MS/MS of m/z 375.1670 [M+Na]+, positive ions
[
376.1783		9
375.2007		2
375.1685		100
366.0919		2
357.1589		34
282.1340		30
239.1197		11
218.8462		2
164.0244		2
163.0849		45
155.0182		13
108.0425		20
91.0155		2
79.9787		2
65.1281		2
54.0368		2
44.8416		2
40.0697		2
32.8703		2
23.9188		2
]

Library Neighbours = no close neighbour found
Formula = C21H24N2O3
Precursor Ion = C21H24N2NaO3+
Fragments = 357.1589 C21H22N2NaO2+, 282.1340 C15H19N2NaO2+, 239.1197 C15H15N2O+, 163.0849 C7H12N2NaO+, 108.0425 C4H7NNaO+
Smiles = NC(=O)CC1CCN(C(=O)C(Oc2ccccc2)c2ccccc2)CC1
Instrument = Bruker timsTOF Pro 2
Collision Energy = stepped 20/40/60 eV
Ccs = 186.8
